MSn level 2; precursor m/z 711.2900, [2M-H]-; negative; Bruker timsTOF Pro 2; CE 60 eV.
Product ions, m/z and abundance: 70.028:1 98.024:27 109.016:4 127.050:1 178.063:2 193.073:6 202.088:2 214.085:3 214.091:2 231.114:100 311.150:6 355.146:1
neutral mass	356.1485
formula	C18H20N4O4
groups	carboxylic acid; amide; lactam; benzene ring; pyrazole
smiles	CC(c1ccccc1)N1CC(C(=O)Nc2ccn(CC(=O)O)n2)CC1=O
name	2-{3-[5-oxo-1-(1-phenylethyl)pyrrolidine-3-amido]-1H-pyrazol-1-yl}acetic acid
